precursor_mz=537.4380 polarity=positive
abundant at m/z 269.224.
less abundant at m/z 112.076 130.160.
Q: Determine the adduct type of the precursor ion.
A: [2M+H]+
Q: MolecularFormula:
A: C15H28N2O2
Q: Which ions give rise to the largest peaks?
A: 269.224 C15H29N2O2+, 130.160 C8H20N+, 112.076 C6H10NO+
Q: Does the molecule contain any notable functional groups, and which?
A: amide, lactam
Q: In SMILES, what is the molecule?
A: C(=O)(C1CC(C)CC(=O)N1)N(CCCC)CCCC
Q: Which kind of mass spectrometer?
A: Bruker timsTOF Pro 2
Q: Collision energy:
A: 20/40/60 eV combined
Q: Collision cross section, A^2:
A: 239.5
